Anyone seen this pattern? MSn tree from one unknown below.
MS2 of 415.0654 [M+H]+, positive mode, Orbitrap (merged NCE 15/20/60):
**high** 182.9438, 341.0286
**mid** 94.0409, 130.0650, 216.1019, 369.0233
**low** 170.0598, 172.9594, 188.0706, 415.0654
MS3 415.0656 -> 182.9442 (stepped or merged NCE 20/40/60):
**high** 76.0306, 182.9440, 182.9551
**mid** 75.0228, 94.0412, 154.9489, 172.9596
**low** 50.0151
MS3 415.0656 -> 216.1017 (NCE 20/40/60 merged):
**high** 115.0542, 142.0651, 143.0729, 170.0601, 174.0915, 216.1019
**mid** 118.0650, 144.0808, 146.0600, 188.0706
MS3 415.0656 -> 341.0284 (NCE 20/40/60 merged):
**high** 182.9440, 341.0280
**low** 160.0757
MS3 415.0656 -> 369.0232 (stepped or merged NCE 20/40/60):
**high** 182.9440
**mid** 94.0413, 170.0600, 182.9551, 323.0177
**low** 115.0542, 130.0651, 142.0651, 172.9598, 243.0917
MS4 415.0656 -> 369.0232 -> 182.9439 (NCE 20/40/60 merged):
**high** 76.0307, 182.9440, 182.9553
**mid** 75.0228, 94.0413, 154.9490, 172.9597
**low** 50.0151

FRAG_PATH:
C20H20BrN2O3+ -(C13H16N2O2)-> C7H4BrO+
C20H20BrN2O3+ -(C7H6BrNO)-> C13H14NO2+
C20H20BrN2O3+ -(C3H6O2)-> C17H14BrN2O+
C20H20BrN2O3+ -(C2H6O)-> C18H14BrN2O2+ -(C11H10N2O)-> C7H4BrO+
Formula: C20H19BrN2O3
Class: Benzenoids / Benzene and substituted derivatives
Smiles: CCOC(=O)C(Cc1c[nH]c2ccccc12)NC(=O)c1ccccc1Br
